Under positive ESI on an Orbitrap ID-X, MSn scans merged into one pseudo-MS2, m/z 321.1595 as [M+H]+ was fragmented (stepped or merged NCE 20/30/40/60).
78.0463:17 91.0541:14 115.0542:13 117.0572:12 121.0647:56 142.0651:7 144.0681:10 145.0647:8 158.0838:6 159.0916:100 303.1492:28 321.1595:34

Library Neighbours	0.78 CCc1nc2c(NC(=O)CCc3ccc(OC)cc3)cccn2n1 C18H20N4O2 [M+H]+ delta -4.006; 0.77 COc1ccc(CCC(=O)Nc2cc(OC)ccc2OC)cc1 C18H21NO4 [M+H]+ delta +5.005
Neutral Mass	320.1525
Formula	C20H20N2O2
Diagnostic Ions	121.0647 = methoxybenzyl, 91.0541 = benzyl/tropylium
Smiles	O(C)c1ccc(CCC(=O)Nc2cccc3ccc(C)nc23)cc1
